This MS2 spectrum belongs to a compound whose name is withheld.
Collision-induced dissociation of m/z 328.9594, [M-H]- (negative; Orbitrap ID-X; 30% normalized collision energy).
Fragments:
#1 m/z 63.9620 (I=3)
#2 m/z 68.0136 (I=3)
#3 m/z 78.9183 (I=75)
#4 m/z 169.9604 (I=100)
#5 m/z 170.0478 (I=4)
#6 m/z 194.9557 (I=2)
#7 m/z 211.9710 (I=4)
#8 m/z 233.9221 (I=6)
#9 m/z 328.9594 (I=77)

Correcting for [M-H]-, the parent compound comes out at 328.9594 + 1.0073 = 329.9667 Da.
The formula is C11H11BrN2O3S (-2.1 ppm, RDBE 7).
Fragments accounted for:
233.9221 C6H5BrNO2S-, loss of C5H5NO
169.9604 C6H5BrN-, loss of C5H5NO3S
78.9183 Br-, loss of C11H10N2O3S; bromide
63.9620 O2S-, loss of C11H10BrN2O
Q: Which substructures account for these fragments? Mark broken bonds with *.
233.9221 *S(=O)(=O)Nc1ccc(Br)cc1
169.9604 *Nc1ccc(Br)cc1
Record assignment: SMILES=Cc1noc(C)c1S(=O)(=O)Nc1ccc(Br)cc1; formula=C11H11BrN2O3S
